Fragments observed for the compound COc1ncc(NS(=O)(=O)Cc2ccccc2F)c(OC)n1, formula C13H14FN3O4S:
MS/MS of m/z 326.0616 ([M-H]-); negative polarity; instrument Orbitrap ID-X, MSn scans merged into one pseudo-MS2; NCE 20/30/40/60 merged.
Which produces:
m/z	I(rel)	annotation
41.998	49
93.015	38	C6H2F-
109.028	24	C4H3N3O-
110.036	25	C4H4N3O-
124.015	100
137.023	35	C5H3N3O2-
141.046	41
185.036	53
199.039	21
242.057	41
326.061	37	C13H13FN3O4S-
